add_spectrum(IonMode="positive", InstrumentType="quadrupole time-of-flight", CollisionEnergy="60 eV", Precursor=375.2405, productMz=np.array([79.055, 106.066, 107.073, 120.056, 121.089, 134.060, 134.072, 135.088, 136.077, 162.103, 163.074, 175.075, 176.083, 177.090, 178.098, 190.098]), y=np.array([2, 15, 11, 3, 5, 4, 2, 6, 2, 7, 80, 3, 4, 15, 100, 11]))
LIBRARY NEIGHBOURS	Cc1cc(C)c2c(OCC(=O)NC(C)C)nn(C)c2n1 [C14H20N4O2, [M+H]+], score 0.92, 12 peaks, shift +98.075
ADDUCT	[M+H]+
NEUTRAL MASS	374.2318
CANDIDATE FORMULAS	C20H30N4O3 (+3.8 ppm), C20H38O2S2 (+5.1 ppm), C15H30F4N4O2 (+7.3 ppm), C19H34O7 (+7.4 ppm); 31 CHNOPSFCl formulas within 10 ppm
FORMULA	C20H30N4O3
SMILES	Cc1cc(C)c2c(OCC(=O)NCC(C)(O)C3CCCCC3)nn(C)c2n1
NAME	N-(2-cyclohexyl-2-hydroxypropyl)-2-({1,4,6-trimethyl-1H-pyrazolo[3,4-b]pyridin-3-yl}oxy)acetamide
